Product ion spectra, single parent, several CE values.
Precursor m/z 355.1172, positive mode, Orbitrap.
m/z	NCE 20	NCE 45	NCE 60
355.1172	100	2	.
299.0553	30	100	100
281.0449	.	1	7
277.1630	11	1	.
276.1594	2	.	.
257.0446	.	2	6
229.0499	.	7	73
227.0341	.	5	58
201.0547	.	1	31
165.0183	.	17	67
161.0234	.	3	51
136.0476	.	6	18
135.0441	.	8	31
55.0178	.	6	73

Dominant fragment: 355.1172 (C20H19O6+) at low energy, 299.0553 (C16H11O6+) at high energy.
ADDUCT: [M+H]+
FRAGMENTS: 299.0553 C16H11O6+; 229.0499 C13H9O4+; 227.0341 C13H7O4+; 201.0547 C12H9O3+; 161.0234 C9H5O3+; 135.0441 C8H7O2+
FORMULA: C20H18O6
SMILES: CC(C)=CCc1c(O)cc(O)c2c(=O)c(-c3ccc(O)cc3O)coc12
NAME: 2,3-Dehydrokievitone
